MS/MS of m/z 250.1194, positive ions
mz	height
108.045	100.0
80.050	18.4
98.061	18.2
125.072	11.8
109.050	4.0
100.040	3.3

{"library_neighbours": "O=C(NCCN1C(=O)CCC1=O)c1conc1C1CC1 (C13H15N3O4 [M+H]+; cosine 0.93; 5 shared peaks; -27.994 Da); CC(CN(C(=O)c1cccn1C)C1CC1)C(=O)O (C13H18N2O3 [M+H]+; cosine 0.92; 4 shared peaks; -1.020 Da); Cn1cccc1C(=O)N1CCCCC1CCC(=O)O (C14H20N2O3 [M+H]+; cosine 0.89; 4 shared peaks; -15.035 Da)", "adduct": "[M+H]+", "formula": "C12H15N3O3", "fragments": "125.072 C6H9N2O+, 108.045 C6H6NO+, 100.040 C4H6NO2+, 98.061 C5H8NO+, 80.050 C5H6N+", "smiles": "CN1CC(C(=O)NCc2ncccc2O)CC1=O", "instrument": "Bruker timsTOF Pro 2", "collision_energy": "40 eV", "ccs": "156.5"}
